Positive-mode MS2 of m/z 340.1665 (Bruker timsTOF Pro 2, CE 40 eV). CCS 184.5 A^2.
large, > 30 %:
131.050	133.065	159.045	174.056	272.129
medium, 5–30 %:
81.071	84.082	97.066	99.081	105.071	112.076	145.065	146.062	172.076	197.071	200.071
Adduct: [M+H]+
Formula: C19H21N3O3
Name: N-(4,4-dimethyloxolan-3-yl)-3-[(1H-pyrazol-1-yl)methyl]-1-benzofuran-2-carboxamide
Smiles: CC1(C)COCC1NC(=O)c1oc2ccccc2c1Cn1cccn1
